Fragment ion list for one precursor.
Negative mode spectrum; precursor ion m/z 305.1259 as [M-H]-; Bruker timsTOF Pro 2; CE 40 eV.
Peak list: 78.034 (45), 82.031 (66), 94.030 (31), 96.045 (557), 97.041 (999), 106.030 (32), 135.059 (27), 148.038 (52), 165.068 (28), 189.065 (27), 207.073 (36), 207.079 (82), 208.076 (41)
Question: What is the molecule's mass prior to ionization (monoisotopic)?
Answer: 306.1328
Question: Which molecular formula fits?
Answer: C14H18N4O4
Question: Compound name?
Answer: 3,5-dimethyl-N-[(3S,4S)-4-[(1-methyl-1H-pyrazol-4-yl)oxy]oxolan-3-yl]-1,2-oxazole-4-carboxamide
Question: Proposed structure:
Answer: Cc1noc(C)c1C(=O)NC1COCC1Oc1cnn(C)c1
